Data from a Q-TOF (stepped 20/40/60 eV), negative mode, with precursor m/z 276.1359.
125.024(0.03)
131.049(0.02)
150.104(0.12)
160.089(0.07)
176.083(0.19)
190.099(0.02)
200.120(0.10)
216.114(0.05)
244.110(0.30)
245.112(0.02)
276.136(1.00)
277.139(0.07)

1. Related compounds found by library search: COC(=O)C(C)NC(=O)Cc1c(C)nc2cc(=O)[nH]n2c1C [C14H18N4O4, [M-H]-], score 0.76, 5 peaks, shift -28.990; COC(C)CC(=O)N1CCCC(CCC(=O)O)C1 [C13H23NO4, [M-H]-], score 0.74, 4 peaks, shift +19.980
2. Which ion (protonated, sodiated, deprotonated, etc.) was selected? [M-H]-
3. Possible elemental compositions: C14H19N3O3 (+1.9 ppm), C12H24NO4P (-4.0 ppm), C9H20ClN7O (+5.0 ppm), C14H22ClF2N (+8.3 ppm); 11 CHNOPSFCl formulas within 10 ppm
4. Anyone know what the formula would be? C14H19N3O3
5. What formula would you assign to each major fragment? 244.110 C13H14N3O2-, 200.120 C12H14N3-, 176.083 C9H10N3O-, 160.089 C9H10N3-, 150.104 C8H12N3-
6. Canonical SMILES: COC(=O)C1CC1C(=O)Nc1cc(C2CCCC2)[nH]n1
